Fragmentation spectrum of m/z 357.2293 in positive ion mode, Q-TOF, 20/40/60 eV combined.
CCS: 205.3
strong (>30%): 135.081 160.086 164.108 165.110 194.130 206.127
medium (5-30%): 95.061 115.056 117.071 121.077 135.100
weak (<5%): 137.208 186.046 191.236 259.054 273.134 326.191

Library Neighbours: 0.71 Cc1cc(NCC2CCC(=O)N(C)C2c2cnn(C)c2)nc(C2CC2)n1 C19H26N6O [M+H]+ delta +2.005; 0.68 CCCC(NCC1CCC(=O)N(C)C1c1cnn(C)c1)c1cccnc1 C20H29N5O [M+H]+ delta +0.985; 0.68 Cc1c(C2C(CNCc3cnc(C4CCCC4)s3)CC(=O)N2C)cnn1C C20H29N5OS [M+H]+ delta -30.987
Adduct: [M+H]+
Neutral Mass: 356.2212
Candidate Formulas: C13H28N10S (+0.3 ppm), C17H29FN4O3 (-1.0 ppm), C20H28N4O2 (+2.2 ppm), C13H25FN10O (+6.6 ppm), C17H29F5N2 (-8.6 ppm); 35 CHNOPSFCl formulas within 10 ppm
Formula: C20H28N4O2
Fragments: 194.130 C10H16N3O+, 164.108 C10H14NO+, 135.081 C9H11O+, 121.077 C7H9N2+, 117.071 C9H9+
Rdbe: 9
Groups: lactam; alcohol; secondary amine; benzene ring; pyrazole
Smiles: CC(NCC1CCC(=O)N(C)C1c1cnn(C)c1)c1cccc(CO)c1
